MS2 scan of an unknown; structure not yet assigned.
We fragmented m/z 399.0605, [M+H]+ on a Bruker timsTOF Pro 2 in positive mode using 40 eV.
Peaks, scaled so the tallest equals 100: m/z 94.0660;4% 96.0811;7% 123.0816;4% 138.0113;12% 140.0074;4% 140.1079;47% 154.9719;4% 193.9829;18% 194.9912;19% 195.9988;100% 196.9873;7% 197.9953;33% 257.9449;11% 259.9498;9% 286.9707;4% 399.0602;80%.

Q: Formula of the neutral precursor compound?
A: C17H19ClN2O3S2
Q: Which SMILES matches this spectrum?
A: O=S(=O)(c1csc(-c2ccc(Cl)cc2)n1)N1CCC2(CCOCC2)C1
